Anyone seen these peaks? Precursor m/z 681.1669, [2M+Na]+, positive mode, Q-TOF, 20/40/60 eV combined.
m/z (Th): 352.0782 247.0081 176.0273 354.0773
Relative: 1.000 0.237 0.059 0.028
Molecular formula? C18H16FNO2S.
